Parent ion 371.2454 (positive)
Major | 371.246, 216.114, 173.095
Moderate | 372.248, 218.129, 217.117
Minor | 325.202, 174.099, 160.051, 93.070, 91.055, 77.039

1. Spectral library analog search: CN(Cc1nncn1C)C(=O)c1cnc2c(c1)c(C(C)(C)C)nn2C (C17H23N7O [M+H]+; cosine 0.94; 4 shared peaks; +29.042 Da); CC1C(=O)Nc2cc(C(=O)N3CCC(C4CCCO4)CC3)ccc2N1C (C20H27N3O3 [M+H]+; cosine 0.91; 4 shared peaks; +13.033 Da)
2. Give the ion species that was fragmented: [M+H]+
3. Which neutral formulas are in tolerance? C11H31FN10OS (-1.6 ppm), C21H30N4O2 (+3.4 ppm), C16H36FN2O4P (-4.2 ppm), C16H28F2N8 (-6.4 ppm), C26H30N2 (-7.5 ppm); 35 CHNOPSFCl formulas within 10 ppm
4. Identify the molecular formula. C21H30N4O2
5. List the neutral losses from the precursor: C2H6O (ethanol) to 325.202
6. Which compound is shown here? 6-{3-tert-butyl-1-methyl-1H-pyrazolo[3,4-b]pyridine-5-carbonyl}-2-ethoxy-6-azaspiro[3.4]octane
7. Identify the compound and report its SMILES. CCOC1CC2(CCN(C(=O)c3cnc4c(c3)c(C(C)(C)C)nn4C)C2)C1
8. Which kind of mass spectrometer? Bruker timsTOF Pro 2
9. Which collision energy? stepped 20/40/60 eV
10. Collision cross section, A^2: 204.2
